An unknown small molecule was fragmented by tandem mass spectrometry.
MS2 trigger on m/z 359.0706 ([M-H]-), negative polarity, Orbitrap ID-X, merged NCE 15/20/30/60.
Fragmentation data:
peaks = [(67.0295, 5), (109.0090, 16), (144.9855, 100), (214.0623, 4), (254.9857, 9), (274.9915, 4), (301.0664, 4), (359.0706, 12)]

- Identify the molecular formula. C17H14ClFN4O2
- Structure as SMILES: O=C(COc1ccc(F)cc1Cl)NCc1ccc(-n2ccnc2)nc1
